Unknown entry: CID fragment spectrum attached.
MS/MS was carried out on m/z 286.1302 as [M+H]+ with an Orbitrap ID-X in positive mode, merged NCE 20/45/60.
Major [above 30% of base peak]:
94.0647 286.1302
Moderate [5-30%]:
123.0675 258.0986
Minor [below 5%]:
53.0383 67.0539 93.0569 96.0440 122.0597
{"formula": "C14H15N5O2", "smiles": "CCn1ncc2ncn(Cc3ccn(C)c(=O)c3)c(=O)c21"}
